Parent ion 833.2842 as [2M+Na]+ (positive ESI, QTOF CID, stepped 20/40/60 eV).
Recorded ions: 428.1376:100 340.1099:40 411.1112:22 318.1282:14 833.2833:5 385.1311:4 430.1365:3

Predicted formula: C18H23N5O4S
RDB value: 10
